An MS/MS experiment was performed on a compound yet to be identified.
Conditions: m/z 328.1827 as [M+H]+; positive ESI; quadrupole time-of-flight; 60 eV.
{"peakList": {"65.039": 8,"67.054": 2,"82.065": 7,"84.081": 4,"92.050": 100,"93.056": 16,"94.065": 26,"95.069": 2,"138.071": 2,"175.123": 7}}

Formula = C19H22FN3O
Smiles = Cc1ccc(NC(=O)C2CCCCN2Cc2cccnc2)c(F)c1
